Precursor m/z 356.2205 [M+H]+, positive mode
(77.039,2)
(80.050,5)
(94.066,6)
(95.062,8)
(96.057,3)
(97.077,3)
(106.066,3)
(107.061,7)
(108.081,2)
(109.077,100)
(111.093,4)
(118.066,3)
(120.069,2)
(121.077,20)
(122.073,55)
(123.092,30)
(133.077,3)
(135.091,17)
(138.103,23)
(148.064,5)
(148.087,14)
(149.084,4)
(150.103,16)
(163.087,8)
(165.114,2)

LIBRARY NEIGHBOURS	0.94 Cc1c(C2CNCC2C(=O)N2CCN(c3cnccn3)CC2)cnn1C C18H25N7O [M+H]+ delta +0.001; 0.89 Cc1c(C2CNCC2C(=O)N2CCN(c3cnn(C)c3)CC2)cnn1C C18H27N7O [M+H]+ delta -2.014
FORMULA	C18H25N7O
FRAGMENTS	138.103 C7H12N3+, 123.092 C7H11N2+, 122.073 C6H8N3+, 121.077 C7H9N2+, 109.077 C6H9N2+
GROUPS	amide; secondary amine; piperazine; pyrrolidine; pyrazole; pyrimidine
SMILES	Cc1c(C2CNCC2C(=O)N2CCN(c3ncccn3)CC2)cnn1C
INSTRUMENT	Bruker timsTOF Pro 2
COLLISION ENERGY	60 eV
CCS	193.5
